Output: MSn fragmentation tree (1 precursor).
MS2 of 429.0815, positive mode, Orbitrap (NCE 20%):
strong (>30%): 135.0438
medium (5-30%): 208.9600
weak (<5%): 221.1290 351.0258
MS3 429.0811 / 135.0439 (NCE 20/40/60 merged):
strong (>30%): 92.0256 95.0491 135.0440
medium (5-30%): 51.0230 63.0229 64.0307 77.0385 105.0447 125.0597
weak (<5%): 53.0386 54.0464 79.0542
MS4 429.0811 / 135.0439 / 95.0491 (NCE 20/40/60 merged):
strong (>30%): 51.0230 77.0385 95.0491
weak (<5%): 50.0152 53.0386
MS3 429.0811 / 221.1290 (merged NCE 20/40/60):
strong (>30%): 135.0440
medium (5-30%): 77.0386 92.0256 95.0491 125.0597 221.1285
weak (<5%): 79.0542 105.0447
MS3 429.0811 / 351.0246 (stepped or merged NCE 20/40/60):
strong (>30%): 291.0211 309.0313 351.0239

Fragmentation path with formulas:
C21H22BrN2O3+, minus C13H15BrN2O gives C8H7O2+, minus C2O gives C6H7O+
C21H22BrN2O3+, minus C9H5BrO gives C12H17N2O2+
Question: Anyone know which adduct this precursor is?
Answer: [M+H]+
Question: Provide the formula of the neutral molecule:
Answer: C21H21BrN2O3
Question: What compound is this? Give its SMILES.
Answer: C1CN(C(=O)c2ccc(OC)cc2)CCN1C(=O)C=Cc1ccc(Br)cc1
